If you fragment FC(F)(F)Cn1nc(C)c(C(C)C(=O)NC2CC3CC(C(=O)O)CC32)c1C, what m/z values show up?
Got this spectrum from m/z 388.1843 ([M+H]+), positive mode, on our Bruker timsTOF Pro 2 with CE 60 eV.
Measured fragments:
(77.038, 17) C6H5+ | (91.054, 17) C7H7+ | (93.070, 12) C7H9+ | (96.081, 3) C6H10N+ | (122.084, 4) C7H10N2+
(123.092, 2) C7H11N2+ | (124.037, 4) | (135.092, 7) | (150.053, 14) | (165.080, 6)
(185.089, 6) C9H11F2N2+ | (205.095, 100) C9H12F3N2+
CCS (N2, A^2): 180.6
